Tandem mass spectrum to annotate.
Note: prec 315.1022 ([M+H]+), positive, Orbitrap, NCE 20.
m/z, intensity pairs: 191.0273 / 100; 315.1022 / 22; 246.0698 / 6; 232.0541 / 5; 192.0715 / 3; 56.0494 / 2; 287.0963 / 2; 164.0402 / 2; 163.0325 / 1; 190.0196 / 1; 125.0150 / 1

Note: [M+H]+ assumed; M = 315.1022 - 1.0073 = 314.0949 Da.
Q: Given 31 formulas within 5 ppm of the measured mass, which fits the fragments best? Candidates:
C14H14N6OS -0.2 ppm, 99%
C13H16ClFN4O2 +1.1 ppm, 100%
C12H16FN4O3P +1.7 ppm, 100%
Coverage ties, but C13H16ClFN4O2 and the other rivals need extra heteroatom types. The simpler C14H14N6OS is right (-0.2 ppm; RDBE 11).
Observed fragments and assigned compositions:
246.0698 C12H12N3OS+, loss of C2H3N3
232.0541 C11H10N3OS+, loss of C3H5N3
191.0273 C9H7N2OS+, loss of C5H8N4
Bond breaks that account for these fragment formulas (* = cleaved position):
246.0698 *C1CN(C(=O)c2sc(-n3cccc3)nc2C)C1
191.0273 *C(=O)c1sc(-n2cccc2)nc1C
The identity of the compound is n1nccn1C1CN(C(=O)c2sc(-n3cccc3)nc2C)C1, formula C14H14N6OS.
